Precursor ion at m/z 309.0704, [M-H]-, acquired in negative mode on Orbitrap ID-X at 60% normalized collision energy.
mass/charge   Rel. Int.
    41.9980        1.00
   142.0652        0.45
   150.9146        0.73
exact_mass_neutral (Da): 310.0776
Formula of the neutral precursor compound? C17H14N2O2S
What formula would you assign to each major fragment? 41.9980 CNO-
Are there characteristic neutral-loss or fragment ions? 41.9980 = cyanate
Connectivity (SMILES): O=C(Nc1cc(-c2ccsc2)no1)C1(c2ccccc2)CC1
Known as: 1-PHENYL-N-[3-(THIOPHEN-3-YL)-1,2-OXAZOL-5-YL]CYCLOPROPANE-1-CARBOXAMIDE
